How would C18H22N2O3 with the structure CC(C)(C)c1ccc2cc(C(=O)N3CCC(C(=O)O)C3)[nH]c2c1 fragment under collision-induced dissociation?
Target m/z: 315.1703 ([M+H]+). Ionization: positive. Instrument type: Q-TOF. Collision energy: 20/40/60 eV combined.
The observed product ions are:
w [below 5%]	172.1128 [C12H14N+], 145.1019, 130.0782, 129.0651, 124.0402 [C6H6NO2+], 98.0611 [C5H8NO+], 70.0668 [C4H8N+]
m [5-30%]	142.0520 [C6H8NO3+]
s [above 30% of base peak]	315.1708 [C18H23N2O3+], 200.1080 [C13H14NO+], 157.0896 [C11H11N+]
